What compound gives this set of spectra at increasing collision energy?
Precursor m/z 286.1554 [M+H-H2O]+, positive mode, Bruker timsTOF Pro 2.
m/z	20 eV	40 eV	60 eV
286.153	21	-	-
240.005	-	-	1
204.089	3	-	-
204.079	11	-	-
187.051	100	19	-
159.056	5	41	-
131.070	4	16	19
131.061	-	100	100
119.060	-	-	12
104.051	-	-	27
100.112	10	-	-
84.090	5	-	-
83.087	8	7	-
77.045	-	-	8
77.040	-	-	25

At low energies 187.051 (C10H7N2O2+) dominates the spectrum; 131.061 (C8H7N2+) does so at high energies.
{"formula": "C16H21N3O3", "smiles": "CC(C)(O)C(C)(C)NC(=O)Cn1c(=O)cnc2ccccc21"}
